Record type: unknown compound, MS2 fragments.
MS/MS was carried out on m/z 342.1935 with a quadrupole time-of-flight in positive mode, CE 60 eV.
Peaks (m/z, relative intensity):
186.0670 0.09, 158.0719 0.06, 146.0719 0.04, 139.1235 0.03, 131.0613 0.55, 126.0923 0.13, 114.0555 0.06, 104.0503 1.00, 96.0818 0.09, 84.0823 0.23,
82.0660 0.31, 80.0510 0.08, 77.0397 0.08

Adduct [M+H]+ -> M = 342.1935 - 1.0073 = 341.1862 Da
The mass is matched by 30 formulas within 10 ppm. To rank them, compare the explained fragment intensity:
C18H23N5O2 +3.1 ppm, 100%
C13H21F2N9 -7.5 ppm, 98%
C15H27N5O2S -6.8 ppm, 97%
C15H24FN5O3 -0.3 ppm, 94%
C16H28N3O3P -1.8 ppm, 94%
Fragment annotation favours C18H23N5O2, with a +3.1 ppm error and RDBE of 10.
Fragment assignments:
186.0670 C10H8N3O+, loss of C8H16N2O
126.0923 C7H12NO+, loss of C11H12N4O
104.0503 C7H6N+, loss of C11H18N4O2
96.0818 C6H10N+, loss of C12H14N4O2
84.0823 C5H10N+, loss of C13H14N4O2; tetrahydropyridinium (piperidine type)
82.0660 C5H8N+, loss of C13H16N4O2
77.0397 C6H5+, loss of C12H19N5O2; phenyl
Substructure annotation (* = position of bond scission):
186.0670 *C(=O)Cn1cnc(-c2ccccc2)n1
84.0823 *C1CCN(*)CC1
82.0660 *C1CCN(*)CC1
77.0397 *c1ccccc1
What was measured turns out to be CC(=O)N(C)C1CCN(C(=O)Cn2cnc(-c3ccccc3)n2)CC1, i.e. C18H23N5O2.
